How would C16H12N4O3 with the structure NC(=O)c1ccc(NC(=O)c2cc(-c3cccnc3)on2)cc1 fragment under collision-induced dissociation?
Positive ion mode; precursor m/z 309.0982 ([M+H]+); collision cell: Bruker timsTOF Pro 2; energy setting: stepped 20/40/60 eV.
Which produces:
**Tall (30-100%)** 147.056 [C8H7N2O+], 292.073 [C16H10N3O3+]
**Medium (5-30%)** 79.042 [C5H5N+], 80.049 [C5H6N+], 90.034 [C6H4N+], 92.050 [C6H6N+], 105.045 [C6H5N2+], 106.030, 119.061 [C7H7N2+], 129.046 [C8H5N2+], 146.024 [C8H4NO2+], 309.099 [C16H13N4O3+]
